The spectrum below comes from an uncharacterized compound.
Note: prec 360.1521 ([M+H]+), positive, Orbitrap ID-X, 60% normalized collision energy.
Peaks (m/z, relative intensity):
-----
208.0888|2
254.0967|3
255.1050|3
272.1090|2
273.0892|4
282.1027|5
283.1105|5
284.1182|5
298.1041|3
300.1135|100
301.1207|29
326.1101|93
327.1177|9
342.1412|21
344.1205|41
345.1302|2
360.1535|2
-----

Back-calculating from [M+H]+, 360.1521 - 1.0073 yields a neutral mass of 359.1448 Da.
The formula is C20H18BN3O3 (+2.0 ppm, RDBE 14).
Main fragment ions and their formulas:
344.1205 C19H15BN3O3+, loss of CH4
342.1412 C20H17BN3O2+, loss of water (H2O)
327.1177 C19H14BN3O2+, loss of CH5O
326.1101 C19H13BN3O2+, loss of CH6O
301.1207 C19H15N3O+, loss of CH4BO2
300.1135 C19H14N3O+, loss of CH5BO2
284.1182 C19H14N3+, loss of CH5BO3
Structural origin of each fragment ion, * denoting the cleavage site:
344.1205 *Oc1c(B(O)O)cccc1-c1nc2ccc3[nH]ncc3c2c2c1CCC2
327.1177 *c1c(B(O)O)cccc1-c1nc2ccc3[nH]ncc3c2c2c1CCC2
326.1101 *c1c(B(O)O)cccc1-c1nc2ccc3[nH]ncc3c2c2c1CCC2
301.1207 *Oc1c(*)cccc1-c1nc2ccc3[nH]ncc3c2c2c1CCC2
Pretty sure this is COc1c(B(O)O)cccc1-c1nc2ccc3[nH]ncc3c2c2c1CCC2 - formula checks out as C20H18BN3O3.
